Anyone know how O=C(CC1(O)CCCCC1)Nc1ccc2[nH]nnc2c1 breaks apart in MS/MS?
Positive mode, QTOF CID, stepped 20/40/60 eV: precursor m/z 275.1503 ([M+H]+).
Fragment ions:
mz	rel. int.	Annotation
80.050	11	C5H6N+
105.045	23
106.029	10
135.067	18	C6H7N4+
161.046	100	C7H5N4O+
177.078	32	C8H9N4O+
257.140	9	C14H17N4O+
275.151	89	C14H19N4O2+
